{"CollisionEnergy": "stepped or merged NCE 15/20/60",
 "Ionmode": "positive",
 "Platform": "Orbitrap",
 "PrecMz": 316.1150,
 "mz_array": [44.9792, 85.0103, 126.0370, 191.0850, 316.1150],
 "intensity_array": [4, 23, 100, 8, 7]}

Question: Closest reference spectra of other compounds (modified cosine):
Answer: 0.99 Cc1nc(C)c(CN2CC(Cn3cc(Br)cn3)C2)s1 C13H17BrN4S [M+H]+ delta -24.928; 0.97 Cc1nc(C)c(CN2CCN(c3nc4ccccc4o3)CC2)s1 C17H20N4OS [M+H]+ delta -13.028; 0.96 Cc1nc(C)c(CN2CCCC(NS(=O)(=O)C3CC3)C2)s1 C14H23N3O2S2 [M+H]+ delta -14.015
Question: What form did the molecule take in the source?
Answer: [M+H]+
Question: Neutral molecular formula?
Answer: C13H21N3O2S2
Question: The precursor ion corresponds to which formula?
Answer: C13H22N3O2S2+
Question: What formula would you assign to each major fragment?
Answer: 191.0850 C7H15N2O2S+; 126.0370 C6H8NS+; 44.9792 CHS+
Question: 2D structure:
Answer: C(c1sc(C)nc1C)N1CCN(S(=O)(=O)C2CC2)CC1
